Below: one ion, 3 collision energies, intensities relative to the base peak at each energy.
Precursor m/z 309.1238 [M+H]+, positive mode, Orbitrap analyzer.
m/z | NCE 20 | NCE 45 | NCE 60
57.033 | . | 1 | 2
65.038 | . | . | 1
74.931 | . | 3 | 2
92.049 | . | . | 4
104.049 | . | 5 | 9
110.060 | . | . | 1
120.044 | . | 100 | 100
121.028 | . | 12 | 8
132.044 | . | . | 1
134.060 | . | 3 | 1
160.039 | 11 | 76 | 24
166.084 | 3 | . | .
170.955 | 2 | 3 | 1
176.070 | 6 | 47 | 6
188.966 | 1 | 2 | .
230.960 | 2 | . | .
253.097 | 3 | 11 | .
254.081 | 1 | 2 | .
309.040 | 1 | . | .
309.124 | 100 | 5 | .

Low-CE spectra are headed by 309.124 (C18H17N2O3+); high-CE spectra are headed by 120.044 (C7H6NO+).
fragments: 253.097 C15H13N2O2+, 160.039 C9H6NO2+, 120.044 C7H6NO+
formula: C18H16N2O3
smiles: O=C(CC)Nc1ccc(-c2nc3c(C)cccc3c(=O)o2)cc1
